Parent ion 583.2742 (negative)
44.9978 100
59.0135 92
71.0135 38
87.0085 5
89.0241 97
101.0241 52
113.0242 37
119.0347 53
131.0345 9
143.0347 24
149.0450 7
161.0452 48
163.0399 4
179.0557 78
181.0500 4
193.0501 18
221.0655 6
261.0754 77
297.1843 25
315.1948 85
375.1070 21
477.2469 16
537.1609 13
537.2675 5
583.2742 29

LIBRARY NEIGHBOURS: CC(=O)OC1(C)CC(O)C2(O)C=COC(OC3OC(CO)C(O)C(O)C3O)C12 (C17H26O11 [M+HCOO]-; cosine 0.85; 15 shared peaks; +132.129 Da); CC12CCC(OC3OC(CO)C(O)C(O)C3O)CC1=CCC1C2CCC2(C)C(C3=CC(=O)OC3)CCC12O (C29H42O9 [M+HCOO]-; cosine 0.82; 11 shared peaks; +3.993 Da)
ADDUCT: [M+HCOO]-
CANDIDATE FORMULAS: C28H42O10 (-3.3 ppm), C22H47Cl2F2N4O2P (-4.0 ppm), C30H39ClF4N2 (+4.1 ppm); 146 CHNOPSFCl formulas within 5 ppm
FORMULA: C28H42O10
DIAGNOSTIC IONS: 113.0242 = hexuronic-acid or hexose ring fragment, 59.0135 = acetate or sugar cross-ring ion
CLASS: Terpene glycosides
GROUPS: ester, ketone, alcohol, glycoside
SMILES: CC(=O)OC12CC(C)C(O)C1C=C(COC1OC(CO)C(O)C(O)C1O)CCC1C(C=C(C)C2=O)C1(C)C
INSTRUMENT: Orbitrap ID-X
COLLISION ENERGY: 20% (normalized)
